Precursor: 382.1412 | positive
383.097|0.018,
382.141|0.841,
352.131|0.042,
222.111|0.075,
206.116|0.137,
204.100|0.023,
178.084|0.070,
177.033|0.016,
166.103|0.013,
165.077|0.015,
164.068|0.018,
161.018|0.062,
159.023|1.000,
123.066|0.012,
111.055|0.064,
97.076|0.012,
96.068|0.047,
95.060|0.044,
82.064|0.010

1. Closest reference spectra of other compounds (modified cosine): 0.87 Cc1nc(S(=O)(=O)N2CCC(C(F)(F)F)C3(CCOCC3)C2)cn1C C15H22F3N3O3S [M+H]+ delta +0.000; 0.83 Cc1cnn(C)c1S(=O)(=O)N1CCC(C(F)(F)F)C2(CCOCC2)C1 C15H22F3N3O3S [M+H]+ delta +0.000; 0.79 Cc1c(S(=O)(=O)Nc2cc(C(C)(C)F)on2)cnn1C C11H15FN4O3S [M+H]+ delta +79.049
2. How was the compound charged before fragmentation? [M+H]+
3. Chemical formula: C15H22F3N3O3S
4. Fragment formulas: 222.111 C10H15F3NO+, 206.116 C10H15F3N+, 178.084 C8H11F3N+, 96.068 C5H8N2+, 95.060 C5H7N2+
5. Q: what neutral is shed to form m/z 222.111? C5H8N2O2S
6. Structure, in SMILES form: Cc1nn(C)cc1S(=O)(=O)N1CCC(C(F)(F)F)C2(CCOCC2)C1
7. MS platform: Bruker timsTOF Pro 2
8. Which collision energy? 20/40/60 eV combined
9. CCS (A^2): 185.4
